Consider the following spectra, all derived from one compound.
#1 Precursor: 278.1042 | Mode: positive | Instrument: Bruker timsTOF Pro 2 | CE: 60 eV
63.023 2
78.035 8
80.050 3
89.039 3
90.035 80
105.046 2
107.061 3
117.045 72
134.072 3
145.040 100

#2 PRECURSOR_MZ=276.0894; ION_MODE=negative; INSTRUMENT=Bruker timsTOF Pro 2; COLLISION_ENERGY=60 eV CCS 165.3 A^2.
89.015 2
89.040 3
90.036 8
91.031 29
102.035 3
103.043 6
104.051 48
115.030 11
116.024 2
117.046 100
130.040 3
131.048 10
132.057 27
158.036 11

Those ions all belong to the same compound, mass 277.0969 from 278.1042 as [M+H]+; 277.0967 from 276.0894 as [M-H]-.
{"formula": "C15H11N5O", "fragments": "from the [M+H]+ precursor, 145.040 C8H5N2O+; 134.072 C7H8N3+; 117.045 C7H5N2+", "smiles": "O=C(Nc1ccc2c[nH]nc2c1)c1cnn2ccccc12"}
